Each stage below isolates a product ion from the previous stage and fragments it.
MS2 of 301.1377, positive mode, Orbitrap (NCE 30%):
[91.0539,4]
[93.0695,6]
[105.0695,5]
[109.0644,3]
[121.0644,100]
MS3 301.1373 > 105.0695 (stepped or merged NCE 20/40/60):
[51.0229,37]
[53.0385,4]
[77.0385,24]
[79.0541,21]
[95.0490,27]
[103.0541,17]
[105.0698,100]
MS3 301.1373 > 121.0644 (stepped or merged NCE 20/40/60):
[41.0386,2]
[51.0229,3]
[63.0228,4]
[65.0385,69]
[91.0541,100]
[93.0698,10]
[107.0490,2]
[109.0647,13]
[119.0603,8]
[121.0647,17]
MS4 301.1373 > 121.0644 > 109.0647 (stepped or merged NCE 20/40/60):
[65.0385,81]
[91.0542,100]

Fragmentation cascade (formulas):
C17H21N2OS+ -(C9H12N2OS)-> C8H9+
C17H21N2OS+ -(C9H12N2S)-> C8H9O+ -(C)-> C7H9O+
{"adduct": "[M+H]+", "formula": "C17H20N2OS", "smiles": "COc1ccccc1CNC(=S)NCCc1ccccc1"}
